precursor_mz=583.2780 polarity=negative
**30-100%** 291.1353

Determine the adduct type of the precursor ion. [2M-H]-
Provide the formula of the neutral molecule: C15H20N2O4
Instrument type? Bruker timsTOF Pro 2
Which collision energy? 20 eV
CCS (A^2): 236.8
